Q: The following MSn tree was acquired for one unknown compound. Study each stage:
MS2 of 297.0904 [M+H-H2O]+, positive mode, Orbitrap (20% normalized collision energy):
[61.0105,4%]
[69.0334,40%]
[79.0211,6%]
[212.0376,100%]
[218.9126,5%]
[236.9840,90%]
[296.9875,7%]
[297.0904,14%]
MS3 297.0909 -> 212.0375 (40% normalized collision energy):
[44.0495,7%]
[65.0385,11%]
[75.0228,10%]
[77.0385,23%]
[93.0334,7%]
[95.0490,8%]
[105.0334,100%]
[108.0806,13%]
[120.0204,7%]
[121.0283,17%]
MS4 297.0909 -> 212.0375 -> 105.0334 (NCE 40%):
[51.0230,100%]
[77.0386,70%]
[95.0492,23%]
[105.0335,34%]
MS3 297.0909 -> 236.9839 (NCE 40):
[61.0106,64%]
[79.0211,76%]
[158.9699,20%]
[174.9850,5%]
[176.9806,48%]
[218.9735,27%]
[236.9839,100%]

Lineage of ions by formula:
C13H17N2O4S+ -(C4H7NO)-> C9H10NO3S+ -(C2H5NO2S)-> C7H5O+
Formula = C13H18N2O5S
Smiles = CC(CNC(=O)c1cccc(S(=O)(=O)N(C)C)c1)C(=O)O
